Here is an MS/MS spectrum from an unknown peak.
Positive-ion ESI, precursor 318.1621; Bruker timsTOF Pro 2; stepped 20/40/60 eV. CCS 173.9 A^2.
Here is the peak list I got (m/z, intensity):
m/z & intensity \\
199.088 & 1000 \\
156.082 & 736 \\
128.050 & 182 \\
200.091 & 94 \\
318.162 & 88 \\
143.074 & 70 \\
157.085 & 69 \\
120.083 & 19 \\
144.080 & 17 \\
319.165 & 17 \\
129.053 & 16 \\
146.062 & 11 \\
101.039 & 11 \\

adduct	[M+H]+
formula	C17H20FN3O2
smiles	O=C(NCCc1ccc2ccccc2n1)N1CC(F)CC1CO
